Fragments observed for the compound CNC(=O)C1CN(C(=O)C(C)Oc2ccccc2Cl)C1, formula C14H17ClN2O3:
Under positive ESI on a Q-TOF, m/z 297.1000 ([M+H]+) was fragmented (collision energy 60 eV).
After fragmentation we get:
- 74.016;7 [C6H2+]
- 75.024;20 [C6H3+]
- 84.045;11 [C4H6NO+]
- 86.061;100 [C4H8NO+]
- 91.055;66 [C7H7+]
- 94.042;3
- 101.039;4 [C8H5+]
- 102.047;5 [C8H6+]
- 111.000;75 [C6H4Cl+]
- 116.071;4 [C5H10NO2+]
- 119.051;7 [C8H7O+]
- 120.058;16
- 125.016;5 [C7H6Cl+]
- 127.032;3 [C7H8Cl+]
- 129.011;4 [C6H6ClO+]
- 155.027;4 [C8H8ClO+]
